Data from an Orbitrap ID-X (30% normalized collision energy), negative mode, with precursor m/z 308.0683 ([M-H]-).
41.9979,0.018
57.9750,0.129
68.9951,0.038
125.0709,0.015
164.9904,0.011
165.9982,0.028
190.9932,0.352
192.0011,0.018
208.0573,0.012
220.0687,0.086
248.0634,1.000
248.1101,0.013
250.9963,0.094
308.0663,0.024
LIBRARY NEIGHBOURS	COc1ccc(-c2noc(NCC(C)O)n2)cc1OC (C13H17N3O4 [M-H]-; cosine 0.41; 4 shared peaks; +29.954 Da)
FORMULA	C11H14F3N3O2S
NAME	2,2-dimethyl-N-[5-oxo-6-(trifluoromethyl)-2,3,5,6-tetrahydroimidazo[2,1-b][1,3]thiazol-6-yl]propanamide
SMILES	CC(C)(C)C(=O)NC1(C(F)(F)F)N=C2SCCN2C1=O
